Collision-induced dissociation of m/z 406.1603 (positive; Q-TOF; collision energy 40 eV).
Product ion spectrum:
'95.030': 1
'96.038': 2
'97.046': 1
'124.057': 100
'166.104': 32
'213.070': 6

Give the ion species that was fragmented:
[M+H]+
Calculate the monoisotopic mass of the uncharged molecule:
405.1522
Proposed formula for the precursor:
C20H25FN3O3S+
What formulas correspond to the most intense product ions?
166.104 C10H13FN+, 124.057 C7H7FN+
Give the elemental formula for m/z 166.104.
C10H13FN+
Neutral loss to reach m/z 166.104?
C10H12N2O3S
Which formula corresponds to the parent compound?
C20H24FN3O3S
What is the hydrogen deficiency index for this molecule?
10
Does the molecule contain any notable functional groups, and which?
amide; aniline nitrogen; sulfonamide; benzene ring; aryl fluoride
Best-matching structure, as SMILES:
CC(C)N(CC(=O)N1c2ccc(S(N)(=O)=O)cc2CC1C)c1ccc(F)cc1
